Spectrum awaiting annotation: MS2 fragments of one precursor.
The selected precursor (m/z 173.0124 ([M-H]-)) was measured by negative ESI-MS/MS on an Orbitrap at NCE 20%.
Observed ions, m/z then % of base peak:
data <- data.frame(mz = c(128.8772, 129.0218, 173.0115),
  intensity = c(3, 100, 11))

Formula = C6H7ClN2O2
Smiles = n1(CC(=O)O)ncc(Cl)c1C
